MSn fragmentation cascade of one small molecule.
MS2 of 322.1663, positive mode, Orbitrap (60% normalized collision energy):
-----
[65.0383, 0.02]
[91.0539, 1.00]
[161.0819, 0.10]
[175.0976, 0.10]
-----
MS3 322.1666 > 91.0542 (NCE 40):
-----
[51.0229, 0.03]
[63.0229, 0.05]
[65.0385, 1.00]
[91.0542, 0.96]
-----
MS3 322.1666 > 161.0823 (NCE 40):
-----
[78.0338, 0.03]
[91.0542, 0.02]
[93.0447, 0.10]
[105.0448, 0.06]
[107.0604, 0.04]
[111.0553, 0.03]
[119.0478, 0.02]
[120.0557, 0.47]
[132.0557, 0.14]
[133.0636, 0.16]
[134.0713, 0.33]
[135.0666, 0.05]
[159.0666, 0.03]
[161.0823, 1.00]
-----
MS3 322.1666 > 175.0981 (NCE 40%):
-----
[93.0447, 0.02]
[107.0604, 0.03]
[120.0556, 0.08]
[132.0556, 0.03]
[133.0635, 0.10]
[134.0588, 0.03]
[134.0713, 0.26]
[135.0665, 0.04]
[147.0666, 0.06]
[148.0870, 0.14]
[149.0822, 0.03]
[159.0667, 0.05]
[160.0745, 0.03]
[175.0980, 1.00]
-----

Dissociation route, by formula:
C18H20N5O+ -(C11H13N5O)-> C7H7+
C18H20N5O+ -(C10H11NO)-> C8H9N4+
C18H20N5O+ -(C9H9NO)-> C9H11N4+
ADDUCT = [M+H]+
FORMULA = C18H19N5O
SMILES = Cn1c(N2CCN(Cc3ccccc3)C(=O)C2)nc2cccnc21
